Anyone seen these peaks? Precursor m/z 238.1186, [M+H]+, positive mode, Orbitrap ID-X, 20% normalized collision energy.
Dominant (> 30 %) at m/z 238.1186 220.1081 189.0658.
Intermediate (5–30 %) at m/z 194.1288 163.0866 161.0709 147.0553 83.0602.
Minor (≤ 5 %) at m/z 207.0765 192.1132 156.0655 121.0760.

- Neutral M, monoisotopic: 237.1113
- Parent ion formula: C11H16N3O3+
- Note: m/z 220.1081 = C11H14N3O2+
- Which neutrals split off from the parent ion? H2O (water) to 220.1081, CO2 (carbon dioxide) to 194.1288
- Candidate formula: C11H15N3O3
- Compound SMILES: CN1C(=O)CCC(C(=O)O)C1c1ccnn1C
